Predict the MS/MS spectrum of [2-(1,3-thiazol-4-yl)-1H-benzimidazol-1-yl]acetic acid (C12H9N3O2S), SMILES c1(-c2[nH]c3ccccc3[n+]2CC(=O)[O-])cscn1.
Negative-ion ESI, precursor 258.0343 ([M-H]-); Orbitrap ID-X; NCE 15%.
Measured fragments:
Large (above 30% of base peak): 214.0436	187.0328. Medium (5-30%): 258.0334	57.9752.
